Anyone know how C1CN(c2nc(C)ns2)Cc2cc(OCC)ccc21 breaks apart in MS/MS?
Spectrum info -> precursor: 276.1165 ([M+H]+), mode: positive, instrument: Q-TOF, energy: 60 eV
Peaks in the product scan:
74.0062   35, 77.0388   88 C6H5+, 79.0546   23 C6H7+, 87.0015   63 C2H3N2S+,
91.0548   56 C7H7+, 103.0550   100 C8H7+, 105.0704   41 C8H9+, 107.0497   30 C7H7O+,
120.0577   33, 121.0659   58 C8H9O+, 128.0286   71 C4H6N3S+, 130.0661   48 C9H8N+,
133.0586   80, 146.0605   37 C9H8NO+, 151.0222   27, 158.0608   29 C10H8NO+
CCS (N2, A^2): 167.3
